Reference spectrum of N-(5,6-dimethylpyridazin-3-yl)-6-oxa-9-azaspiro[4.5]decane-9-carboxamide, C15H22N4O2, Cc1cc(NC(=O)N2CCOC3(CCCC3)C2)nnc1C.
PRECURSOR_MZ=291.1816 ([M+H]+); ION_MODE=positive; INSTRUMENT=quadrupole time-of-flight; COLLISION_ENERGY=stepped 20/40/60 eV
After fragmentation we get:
79.055 2
80.051 2
81.071 7
99.081 3
107.061 6
124.087 3
142.123 27
150.067 100
168.102 2
291.182 57
CCS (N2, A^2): 172.2
